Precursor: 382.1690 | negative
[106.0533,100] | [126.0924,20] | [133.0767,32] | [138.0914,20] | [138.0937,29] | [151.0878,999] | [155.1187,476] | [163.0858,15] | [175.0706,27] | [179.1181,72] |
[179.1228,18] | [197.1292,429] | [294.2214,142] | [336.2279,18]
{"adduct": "[M-H]-", "neutral_mass": "383.1758", "candidate_formulas": "C11H25N7O8 (-0.5 ppm), C20H22FN5O2 (+1.4 ppm), C14H24F3N5O4 (-4.6 ppm), C22H25NO5 (+7.8 ppm), C11H26ClN9O4 (-8.7 ppm); 64 CHNOPSFCl formulas within 10 ppm", "formula": "C20H22FN5O2", "fragments": "151.0878 C8H11N2O-, 133.0767 C8H9N2-", "smiles": "Cc1c(C(=O)NCC2CCCOC2c2cn[nH]c2)cnn1-c1ccc(F)cc1", "name": "rac-1-(4-fluorophenyl)-5-methyl-N-{[(2R,3S)-2-(1H-pyrazol-4-yl)oxan-3-yl]methyl}-1H-pyrazole-4-carboxamide", "instrument": "Bruker timsTOF Pro 2", "collision_energy": "40 eV", "ccs": "191.0"}
